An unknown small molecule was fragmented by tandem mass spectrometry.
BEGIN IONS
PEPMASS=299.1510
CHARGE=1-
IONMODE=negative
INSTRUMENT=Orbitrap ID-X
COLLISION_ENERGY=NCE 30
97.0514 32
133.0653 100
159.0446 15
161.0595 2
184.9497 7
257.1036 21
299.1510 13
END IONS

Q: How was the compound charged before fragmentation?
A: [M-H]-
Q: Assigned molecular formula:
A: C16H20N4O2
Q: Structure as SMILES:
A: CC(C)n1cnnc1CNC(=O)C1CCOc2ccccc21
